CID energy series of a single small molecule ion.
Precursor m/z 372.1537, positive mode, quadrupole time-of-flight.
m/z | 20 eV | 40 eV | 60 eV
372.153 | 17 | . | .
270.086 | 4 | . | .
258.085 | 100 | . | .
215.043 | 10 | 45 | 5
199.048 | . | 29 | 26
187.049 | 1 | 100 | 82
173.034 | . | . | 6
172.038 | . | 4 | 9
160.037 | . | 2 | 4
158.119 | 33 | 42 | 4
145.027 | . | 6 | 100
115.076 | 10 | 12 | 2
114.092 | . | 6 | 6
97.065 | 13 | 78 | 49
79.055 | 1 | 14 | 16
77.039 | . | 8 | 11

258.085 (C11H11F3N3O+) dominates at low energy and 145.027 (C7H4F3+) at high energy.
ADDUCT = [M+H]+
FRAGMENTS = 258.085 C11H11F3N3O+; 215.043 C9H6F3N2O+; 199.048 C9H6F3N2+; 187.049 C8H6F3N2+; 158.119 C8H16NO2+; 145.027 C7H4F3+; 115.076 C6H11O2+; 97.065 C6H9O+
FORMULA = C17H20F3N3O3
SMILES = CN(Cc1nc(-c2ccc(C(F)(F)F)cc2)no1)C1(CO)CCOCC1
